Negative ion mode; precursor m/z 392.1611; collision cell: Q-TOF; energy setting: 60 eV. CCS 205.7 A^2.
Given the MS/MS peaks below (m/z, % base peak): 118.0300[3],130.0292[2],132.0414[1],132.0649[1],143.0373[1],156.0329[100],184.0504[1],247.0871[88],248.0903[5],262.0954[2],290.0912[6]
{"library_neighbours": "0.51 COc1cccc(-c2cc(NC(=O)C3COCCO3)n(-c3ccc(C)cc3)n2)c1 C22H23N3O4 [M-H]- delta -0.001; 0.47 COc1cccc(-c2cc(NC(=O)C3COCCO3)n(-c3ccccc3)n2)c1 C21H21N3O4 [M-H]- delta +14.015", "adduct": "[M-H]-", "neutral_mass": "393.1689", "candidate_formulas": "C17H24ClN7O2 (+1.0 ppm), C22H23N3O4 (-1.2 ppm), C16H24N7O3P (+1.4 ppm), C16H31ClF3NO2S (-8.2 ppm), C17H29FNO6P (-8.3 ppm); 97 CHNOPSFCl formulas within 10 ppm", "formula": "C22H23N3O4", "rdbe": "13", "groups": "amide, methoxy, benzene ring, pyrazole", "smiles": "COc1ccc(-c2cc(NC(=O)C3COCCO3)n(-c3cccc(C)c3)n2)cc1"}
